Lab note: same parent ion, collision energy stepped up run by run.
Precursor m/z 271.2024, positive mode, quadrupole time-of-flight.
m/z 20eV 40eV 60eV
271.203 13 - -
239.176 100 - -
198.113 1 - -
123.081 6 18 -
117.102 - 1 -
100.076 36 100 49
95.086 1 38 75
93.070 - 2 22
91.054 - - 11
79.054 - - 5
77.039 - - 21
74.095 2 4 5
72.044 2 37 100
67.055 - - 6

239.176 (C13H23N2O2+) is most intense at low collision energy but is overtaken by 72.044 (C3H6NO+) at high collision energy.
Adduct	[M+H]+
Formula	C14H26N2O3
Smiles	CCN(CC)C(=O)NC1CCCCCC1C(=O)OC
